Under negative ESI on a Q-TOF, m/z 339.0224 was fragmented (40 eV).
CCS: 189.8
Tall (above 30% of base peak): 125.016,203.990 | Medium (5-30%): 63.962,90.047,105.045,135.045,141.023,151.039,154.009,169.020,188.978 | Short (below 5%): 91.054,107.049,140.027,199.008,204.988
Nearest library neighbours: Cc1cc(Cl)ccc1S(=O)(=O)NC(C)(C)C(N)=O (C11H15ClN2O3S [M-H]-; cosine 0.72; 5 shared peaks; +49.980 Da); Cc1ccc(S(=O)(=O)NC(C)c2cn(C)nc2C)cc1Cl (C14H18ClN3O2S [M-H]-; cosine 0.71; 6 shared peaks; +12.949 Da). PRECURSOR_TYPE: [M-H]-. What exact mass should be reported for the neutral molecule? 340.0285. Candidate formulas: C14H11Cl2FN4O (+0.8 ppm), C14H13ClN2O4S (+3.6 ppm), C7H13ClF3N4O4P (-5.4 ppm); 136 CHNOPSFCl formulas within 10 ppm. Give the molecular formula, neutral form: C14H13ClN2O4S. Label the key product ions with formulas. 135.045 C8H7O2-; 107.049 C7H7O-; 105.045 C6H5N2-; 90.047 C7H6-; 63.962 O2S-. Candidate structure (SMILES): Cc1cc(C(=O)O)ccc1S(=O)(=O)NCc1cc(Cl)ccn1.
